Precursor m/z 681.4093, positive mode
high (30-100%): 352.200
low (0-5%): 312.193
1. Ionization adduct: [2M+Na]+
2. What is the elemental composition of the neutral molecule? C19H27N3O2
3. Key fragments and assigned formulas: 352.200 C19H27N3NaO2+
4. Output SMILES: C(=O)(C1CCCCN1C(=O)CC)N1CCN(C)c2ccccc2C1
5. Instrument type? Bruker timsTOF Pro 2
6. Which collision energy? 40 eV
7. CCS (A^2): 248.3
